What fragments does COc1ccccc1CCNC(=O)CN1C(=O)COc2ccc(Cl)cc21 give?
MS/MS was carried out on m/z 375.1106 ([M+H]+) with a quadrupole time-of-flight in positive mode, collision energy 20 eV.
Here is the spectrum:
strong (above 30% of base peak) | 152.1074 [C9H14NO+] / 196.0166 [C9H7ClNO2+] / 224.0115 [C10H7ClNO3+] / 135.0809 [C9H11O+]
medium (5-30%) | 375.1109 [C19H20ClN2O4+]
weak (below 5%) | 168.0210 [C8H7ClNO+]
Ion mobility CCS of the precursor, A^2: 180.6
